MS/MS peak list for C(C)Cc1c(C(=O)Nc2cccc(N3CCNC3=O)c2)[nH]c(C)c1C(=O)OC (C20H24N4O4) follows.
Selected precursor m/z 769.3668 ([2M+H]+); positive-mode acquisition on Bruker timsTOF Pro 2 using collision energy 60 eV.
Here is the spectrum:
150.0906	37	C9H12NO+
176.0714	999	C10H10NO2+
178.0987	249	C9H12N3O+
182.1186	54	C10H16NO2+
204.0769	39	C10H10N3O2+
353.1626	564	C19H21N4O3+
CCS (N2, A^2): 271.9
